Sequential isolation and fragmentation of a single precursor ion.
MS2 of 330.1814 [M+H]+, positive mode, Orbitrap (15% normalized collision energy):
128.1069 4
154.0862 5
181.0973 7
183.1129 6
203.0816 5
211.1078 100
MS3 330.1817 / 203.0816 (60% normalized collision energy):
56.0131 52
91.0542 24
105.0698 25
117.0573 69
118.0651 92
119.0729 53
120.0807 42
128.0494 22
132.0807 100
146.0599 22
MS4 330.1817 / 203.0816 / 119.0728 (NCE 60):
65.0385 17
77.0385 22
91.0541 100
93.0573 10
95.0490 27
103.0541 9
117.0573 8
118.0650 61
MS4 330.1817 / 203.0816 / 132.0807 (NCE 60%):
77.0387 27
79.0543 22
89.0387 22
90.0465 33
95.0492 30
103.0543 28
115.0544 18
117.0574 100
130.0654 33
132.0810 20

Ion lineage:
C18H24N3O3+, minus C7H13NO gives C11H11N2O2+, minus C3H2NO2 gives C8H9N+
C18H24N3O3+, minus C7H13NO gives C11H11N2O2+, minus C2HNO2 gives C9H10N+
Write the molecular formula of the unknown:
C18H23N3O3
Annotated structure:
O=C(NCC(=O)N1CCc2ccccc21)N1CCC2(CCO2)CC1
